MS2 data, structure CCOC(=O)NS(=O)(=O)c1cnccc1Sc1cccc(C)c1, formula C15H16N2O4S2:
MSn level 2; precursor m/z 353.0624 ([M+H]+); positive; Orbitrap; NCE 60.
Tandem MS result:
above 30% of base peak: 200.053 [C12H10NS+] | 5-30%: 307.021 [C13H11N2O3S2+], 144.068 | below 5%: 281.042 [C12H13N2O2S2+], 216.048, 186.037 [C11H8NS+]
